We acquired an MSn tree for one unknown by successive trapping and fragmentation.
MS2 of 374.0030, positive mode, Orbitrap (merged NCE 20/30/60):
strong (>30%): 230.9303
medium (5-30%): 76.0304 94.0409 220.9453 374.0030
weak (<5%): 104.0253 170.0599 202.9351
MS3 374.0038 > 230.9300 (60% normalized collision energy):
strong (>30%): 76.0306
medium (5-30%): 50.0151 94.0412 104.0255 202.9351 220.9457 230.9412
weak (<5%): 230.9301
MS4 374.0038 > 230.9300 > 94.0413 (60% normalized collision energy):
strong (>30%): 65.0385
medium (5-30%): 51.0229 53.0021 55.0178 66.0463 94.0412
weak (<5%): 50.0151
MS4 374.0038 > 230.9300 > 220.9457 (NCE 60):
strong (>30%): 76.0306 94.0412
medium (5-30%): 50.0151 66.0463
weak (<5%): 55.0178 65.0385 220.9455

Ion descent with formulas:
C17H13INO+ -(C10H9N)-> C7H4IO+
Adduct	[M+H]+
Formula	C17H12INO
Smiles	O=C(c1ccc(I)cc1)c1c[nH]cc1-c1ccccc1
